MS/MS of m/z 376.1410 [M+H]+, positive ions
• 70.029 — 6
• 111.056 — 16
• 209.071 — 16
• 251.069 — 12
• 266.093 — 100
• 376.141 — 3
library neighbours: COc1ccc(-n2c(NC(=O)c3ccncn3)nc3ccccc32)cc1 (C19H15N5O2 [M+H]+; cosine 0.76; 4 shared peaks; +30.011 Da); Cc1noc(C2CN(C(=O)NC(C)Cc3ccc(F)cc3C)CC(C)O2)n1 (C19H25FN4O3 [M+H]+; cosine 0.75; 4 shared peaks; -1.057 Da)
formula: C20H17N5O3
name: 6-methoxy-N-[1-(2-methoxyphenyl)-1H-1,3-benzodiazol-2-yl]pyrimidine-4-carboxamide
smiles: COc1cc(C(=O)Nc2nc3ccccc3n2-c2ccccc2OC)ncn1
instrument: Bruker timsTOF Pro 2
collision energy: 40 eV
ccs: 186.6
